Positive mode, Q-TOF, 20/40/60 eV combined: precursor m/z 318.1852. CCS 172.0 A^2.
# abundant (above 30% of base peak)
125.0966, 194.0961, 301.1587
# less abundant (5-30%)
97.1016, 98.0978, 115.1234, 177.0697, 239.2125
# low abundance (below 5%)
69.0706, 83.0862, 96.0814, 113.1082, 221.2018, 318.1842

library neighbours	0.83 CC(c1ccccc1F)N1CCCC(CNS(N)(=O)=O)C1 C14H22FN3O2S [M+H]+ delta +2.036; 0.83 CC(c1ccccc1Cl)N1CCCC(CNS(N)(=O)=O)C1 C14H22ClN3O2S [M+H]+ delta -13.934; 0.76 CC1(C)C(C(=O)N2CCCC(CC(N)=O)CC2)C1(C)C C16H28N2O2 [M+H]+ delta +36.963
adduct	[M+H]+
neutral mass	317.1773
candidate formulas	C14H25ClFN5 (-1.0 ppm), C14H27N3O3S (+1.9 ppm), C19H24FNO2 (-3.7 ppm), C11H25F2N3O5 (+5.3 ppm); 20 CHNOPSFCl formulas within 10 ppm
formula	C14H27N3O3S
fragments	301.1587 C14H25N2O3S+, 239.2125 C14H27N2O+, 125.0966 C8H13O+, 115.1234 C6H15N2+, 97.1016 C7H13+
smiles	CC1(C)C(C(=O)N2CCCC(CNS(N)(=O)=O)C2)C1(C)C
